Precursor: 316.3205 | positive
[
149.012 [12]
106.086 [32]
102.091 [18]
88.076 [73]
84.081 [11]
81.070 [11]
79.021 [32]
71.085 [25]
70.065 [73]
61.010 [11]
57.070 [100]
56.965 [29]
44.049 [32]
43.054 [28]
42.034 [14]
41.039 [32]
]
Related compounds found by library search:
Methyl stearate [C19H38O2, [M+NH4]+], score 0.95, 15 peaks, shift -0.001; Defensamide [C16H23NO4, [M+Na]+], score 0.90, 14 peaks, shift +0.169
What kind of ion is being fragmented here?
[M+NH4]+
Exact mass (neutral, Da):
298.2872
Formula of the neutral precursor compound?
C19H38O2
Substructure-indicative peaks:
57.070 = butyl cation
Natural-product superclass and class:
Fatty acids; Fatty Acids and Conjugates; Unsaturated fatty acids
Common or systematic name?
Nonadecanoic acid
Give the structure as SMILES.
CCCCCCCCCCCCCCCCCCC(=O)O
Natural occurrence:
Allium sativum, Allium cepa
Instrument:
Orbitrap ID-X
Energy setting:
60% (normalized)
